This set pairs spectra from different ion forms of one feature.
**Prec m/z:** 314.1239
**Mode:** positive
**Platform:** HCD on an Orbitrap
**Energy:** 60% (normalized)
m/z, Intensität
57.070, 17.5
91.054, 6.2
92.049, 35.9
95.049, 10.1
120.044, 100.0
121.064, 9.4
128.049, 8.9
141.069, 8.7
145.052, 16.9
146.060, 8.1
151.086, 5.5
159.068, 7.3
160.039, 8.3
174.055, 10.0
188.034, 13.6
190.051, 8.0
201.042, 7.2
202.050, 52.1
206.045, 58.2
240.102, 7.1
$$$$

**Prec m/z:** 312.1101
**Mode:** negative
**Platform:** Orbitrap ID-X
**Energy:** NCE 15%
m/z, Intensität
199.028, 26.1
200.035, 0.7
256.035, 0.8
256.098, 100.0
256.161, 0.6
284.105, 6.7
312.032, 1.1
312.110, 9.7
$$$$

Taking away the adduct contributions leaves 313.1166 from 314.1239 as [M+H]+; 313.1174 from 312.1101 as [M-H]-.
Formula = C15H15N5O3
Fragments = from the [M+H]+ precursor, 206.045 C11H4N5+; 202.050 C11H8NO3+; 188.034 C10H6NO3+; 174.055 C10H8NO2+; 57.070 C4H9+
Smiles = CCCCn1c(=O)c(C(=O)c2nn[nH]n2)c(O)c2ccccc21
